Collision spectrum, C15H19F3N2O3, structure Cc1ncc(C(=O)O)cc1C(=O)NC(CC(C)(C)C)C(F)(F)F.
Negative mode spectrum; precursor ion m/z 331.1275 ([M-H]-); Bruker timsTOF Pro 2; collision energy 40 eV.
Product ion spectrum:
strong (>30%): 199.1236 [C13H15N2-] 287.1385 [C14H18F3N2O-]
medium (5-30%): 68.9969 [CF3-] 92.0503 [C6H6N-] 117.0451 [C7H5N2-] 143.0610 156.0815 170.0410 170.0475 [C10H6N2O-] 171.0553 [C10H7N2O-] 217.1330 [C13H17N2O-] 227.1186 [C14H15N2O-]
